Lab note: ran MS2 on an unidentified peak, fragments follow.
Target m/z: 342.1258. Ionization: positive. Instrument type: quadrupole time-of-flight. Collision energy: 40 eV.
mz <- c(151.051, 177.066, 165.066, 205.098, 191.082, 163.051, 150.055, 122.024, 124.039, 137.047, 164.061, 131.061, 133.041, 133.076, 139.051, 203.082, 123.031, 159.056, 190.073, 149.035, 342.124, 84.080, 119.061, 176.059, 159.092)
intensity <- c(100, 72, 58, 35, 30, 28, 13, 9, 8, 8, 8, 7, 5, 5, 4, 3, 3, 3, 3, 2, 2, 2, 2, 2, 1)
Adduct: [M+H]+
Formula: C18H16FN3O3
Smiles: N#Cc1ccc(OC2CCN(c3ccc(C(=O)O)cn3)CC2)c(F)c1
